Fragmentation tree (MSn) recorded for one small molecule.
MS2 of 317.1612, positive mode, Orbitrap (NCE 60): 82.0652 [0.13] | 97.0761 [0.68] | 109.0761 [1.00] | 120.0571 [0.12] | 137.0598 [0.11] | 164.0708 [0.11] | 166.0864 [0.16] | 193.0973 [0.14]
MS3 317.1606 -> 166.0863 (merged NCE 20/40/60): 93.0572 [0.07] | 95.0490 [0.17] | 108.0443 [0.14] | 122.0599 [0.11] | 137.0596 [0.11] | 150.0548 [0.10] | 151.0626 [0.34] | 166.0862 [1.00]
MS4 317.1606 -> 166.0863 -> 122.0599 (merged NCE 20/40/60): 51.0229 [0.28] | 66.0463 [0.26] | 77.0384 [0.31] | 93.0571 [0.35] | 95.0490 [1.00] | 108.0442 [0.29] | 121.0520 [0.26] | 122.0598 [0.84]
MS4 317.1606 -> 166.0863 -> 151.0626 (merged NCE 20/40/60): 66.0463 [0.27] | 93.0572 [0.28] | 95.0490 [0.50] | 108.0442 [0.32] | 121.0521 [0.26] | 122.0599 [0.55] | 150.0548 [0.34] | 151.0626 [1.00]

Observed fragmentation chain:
C16H21N4O3+ -(C7H9N3O)-> C9H12NO2+ -(C2H4O)-> C7H8NO+
C16H21N4O3+ -(C7H9N3O)-> C9H12NO2+ -(CH3)-> C8H9NO2+
How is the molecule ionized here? [M+H]+
Give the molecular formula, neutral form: C16H20N4O3
Assigned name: N'-(2,4-dimethoxybenzylidene)-2-(3,5-dimethyl-1H-pyrazol-1-yl)acetohydrazide
Any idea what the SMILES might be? COc1ccc(C=NNC(=O)Cn2nc(C)cc2C)c(OC)c1
